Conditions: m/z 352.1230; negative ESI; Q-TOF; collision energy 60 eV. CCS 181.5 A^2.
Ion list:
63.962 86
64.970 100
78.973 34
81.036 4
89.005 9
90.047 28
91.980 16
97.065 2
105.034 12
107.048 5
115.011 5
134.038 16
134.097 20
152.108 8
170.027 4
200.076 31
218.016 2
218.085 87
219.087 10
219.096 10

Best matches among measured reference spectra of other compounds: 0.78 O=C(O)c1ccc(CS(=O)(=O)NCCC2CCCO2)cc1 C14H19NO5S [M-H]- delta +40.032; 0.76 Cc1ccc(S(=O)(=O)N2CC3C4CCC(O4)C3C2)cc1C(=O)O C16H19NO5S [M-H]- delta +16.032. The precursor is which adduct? [M-H]-. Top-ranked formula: C17H23NO5S. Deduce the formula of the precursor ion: C17H22NO5S-. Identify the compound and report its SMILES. O=C(O)c1cccc(CS(=O)(=O)NCC2CCC3(CCCC3)O2)c1.
